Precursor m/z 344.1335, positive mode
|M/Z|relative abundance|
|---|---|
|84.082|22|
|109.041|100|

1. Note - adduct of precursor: [M+H]+
2. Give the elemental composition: C14H16F3N5O2
3. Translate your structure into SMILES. Cc1cc(C(=O)N2CCCCC2c2nnc(CC(F)(F)F)o2)[nH]n1
4. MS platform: Bruker timsTOF Pro 2
5. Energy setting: 60 eV
6. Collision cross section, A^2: 176.0
